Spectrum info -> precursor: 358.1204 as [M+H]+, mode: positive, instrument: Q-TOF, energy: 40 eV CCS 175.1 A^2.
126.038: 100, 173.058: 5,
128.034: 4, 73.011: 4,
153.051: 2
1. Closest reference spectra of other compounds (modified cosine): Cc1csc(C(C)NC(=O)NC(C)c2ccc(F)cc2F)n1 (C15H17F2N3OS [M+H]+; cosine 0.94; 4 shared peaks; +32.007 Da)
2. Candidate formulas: C11H16FN9O2S (-0.1 ppm), C11H22ClFN5O3P (-0.4 ppm), C12H22Cl2FN5O2 (-0.9 ppm), C11H13F6N7 (-1.5 ppm), C16H18F3N3OS (+2.4 ppm); 89 CHNOPSFCl formulas within 10 ppm
3. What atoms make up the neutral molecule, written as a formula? C16H18F3N3OS
4. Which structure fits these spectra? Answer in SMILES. Cc1csc(C(C)NC(=O)NCc2ccccc2CC(F)(F)F)n1
